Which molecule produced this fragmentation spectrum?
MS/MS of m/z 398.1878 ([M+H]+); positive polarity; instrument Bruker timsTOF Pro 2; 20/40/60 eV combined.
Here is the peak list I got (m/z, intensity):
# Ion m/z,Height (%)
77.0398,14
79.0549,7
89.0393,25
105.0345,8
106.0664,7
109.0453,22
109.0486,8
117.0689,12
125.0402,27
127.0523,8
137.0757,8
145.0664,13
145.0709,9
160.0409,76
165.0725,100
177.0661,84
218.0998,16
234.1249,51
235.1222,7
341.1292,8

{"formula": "C22H24FN3O3", "smiles": "O=C(NCc1cccc(C(=O)NC2CC2)c1)NC1CCCOc2c(F)cccc21"}
